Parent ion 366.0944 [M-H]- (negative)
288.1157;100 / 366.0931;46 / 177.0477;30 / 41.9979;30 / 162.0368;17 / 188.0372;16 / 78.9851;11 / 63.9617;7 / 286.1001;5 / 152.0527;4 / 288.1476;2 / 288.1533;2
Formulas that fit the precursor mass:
C11H22ClN7OS2 (+0.3 ppm), C15H23ClFNO4S (-1.0 ppm), C16H21N3O3S2 (-2.1 ppm), C14H15F2N7OS (-2.7 ppm), C14H22ClNO8 (-4.7 ppm); 59 CHNOPSFCl formulas within 5 ppm
Molecular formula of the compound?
C16H21N3O3S2
Assign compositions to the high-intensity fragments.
288.1157 C15H18N3OS-; 177.0477 C9H9N2S-; 41.9979 CNO-
Name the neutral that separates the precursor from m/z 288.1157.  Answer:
CH2O2S
Enter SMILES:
Cc1cc(C)c2sc(NC(=O)C3CCCCN3S(C)(=O)=O)nc2c1
Which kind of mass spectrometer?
Orbitrap ID-X
Energy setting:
merged NCE 20/30/60
